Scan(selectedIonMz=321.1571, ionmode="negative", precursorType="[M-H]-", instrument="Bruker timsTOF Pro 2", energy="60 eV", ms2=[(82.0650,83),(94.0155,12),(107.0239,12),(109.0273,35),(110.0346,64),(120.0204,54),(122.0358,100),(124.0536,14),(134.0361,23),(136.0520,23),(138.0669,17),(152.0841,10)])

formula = C15H22N4O4
smiles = C1CC(C(=O)O)(N2CCN(c3cc(OCC)ncn3)CC2)CO1
